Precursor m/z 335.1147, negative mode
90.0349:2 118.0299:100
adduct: [M-H]-
formula: C18H16N4O3
precursor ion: C18H15N4O3-
fragments: 118.0299 C7H4NO-
smiles: CCn1cc(NC(=O)c2occc2COc2cccc(C#N)c2)cn1
name: 3-[(3-cyanophenoxy)methyl]-N-(1-ethyl-1H-pyrazol-4-yl)furan-2-carboxamide
instrument: Bruker timsTOF Pro 2
collision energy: stepped 20/40/60 eV
ccs: 194.6
